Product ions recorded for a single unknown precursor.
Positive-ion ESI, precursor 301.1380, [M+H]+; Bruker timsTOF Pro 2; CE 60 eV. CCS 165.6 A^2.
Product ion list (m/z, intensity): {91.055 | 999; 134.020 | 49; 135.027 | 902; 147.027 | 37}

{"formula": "C17H20N2OS", "smiles": "CC(C1CC1)N(CCC#N)C(=O)C1CSc2ccccc21", "name": "N-(2-cyanoethyl)-N-(1-cyclopropylethyl)-2,3-dihydro-1-benzothiophene-3-carboxamide"}
